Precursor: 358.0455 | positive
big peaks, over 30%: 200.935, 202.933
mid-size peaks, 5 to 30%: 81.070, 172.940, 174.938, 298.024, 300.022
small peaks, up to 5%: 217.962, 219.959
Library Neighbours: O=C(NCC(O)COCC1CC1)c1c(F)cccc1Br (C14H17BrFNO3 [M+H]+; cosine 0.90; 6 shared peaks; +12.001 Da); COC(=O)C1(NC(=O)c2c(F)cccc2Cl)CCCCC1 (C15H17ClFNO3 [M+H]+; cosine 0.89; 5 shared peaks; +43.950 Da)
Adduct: [M+H]+
Neutral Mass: 357.0376
Formula: C15H17BrFNO3
Precursor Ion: C15H18BrFNO3+
Fragments: 200.935 C7H3BrFO+; 172.940 C6H3BrF+; 81.070 C6H9+
Groups: ester, amide, methoxy, benzene ring, aryl fluoride, aryl bromide
Smiles: COC(=O)C1(NC(=O)c2cc(F)cc(Br)c2)CCCCC1
Instrument: Bruker timsTOF Pro 2
Collision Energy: 40 eV
Ccs: 171.3
